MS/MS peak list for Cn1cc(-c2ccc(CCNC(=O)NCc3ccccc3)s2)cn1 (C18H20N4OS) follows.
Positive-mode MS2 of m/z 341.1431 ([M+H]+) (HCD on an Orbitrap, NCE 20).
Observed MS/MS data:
91.054 7 C7H7+
108.081 5 C7H10N+
179.064 2 C9H11N2S+
191.064 100 C10H11N2S+
208.090 17 C10H14N3S+
234.070 11 C11H12N3OS+
281.111 3
324.117 3 C18H18N3OS+
341.143 4 C18H21N4OS+
